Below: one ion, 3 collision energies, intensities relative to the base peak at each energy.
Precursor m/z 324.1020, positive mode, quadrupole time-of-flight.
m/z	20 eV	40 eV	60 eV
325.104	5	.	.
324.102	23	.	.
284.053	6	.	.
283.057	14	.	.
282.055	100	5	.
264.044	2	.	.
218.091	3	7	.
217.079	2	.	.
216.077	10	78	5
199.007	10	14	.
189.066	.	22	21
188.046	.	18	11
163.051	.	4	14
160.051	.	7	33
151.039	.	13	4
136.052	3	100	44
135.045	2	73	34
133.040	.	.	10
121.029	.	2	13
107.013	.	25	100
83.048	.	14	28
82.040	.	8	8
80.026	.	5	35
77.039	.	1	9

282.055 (C11H12N3O4S+) rules the low-energy spectrum, and 107.013 (C6H3O2+) rules the high-energy one.
1. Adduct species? [M+H]+
2. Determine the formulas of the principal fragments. 282.055 C11H12N3O4S+, 199.007 C8H7O4S+, 135.045 C8H7O2+, 121.029 C7H5O2+, 107.013 C6H3O2+
3. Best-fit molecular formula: C14H17N3O4S
4. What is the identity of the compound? N-[1-(propan-2-yl)-1H-pyrazol-5-yl]-2,3-dihydro-1,4-benzodioxine-6-sulfonamide
5. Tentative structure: CC(C)n1nccc1NS(=O)(=O)c1ccc2c(c1)OCCO2
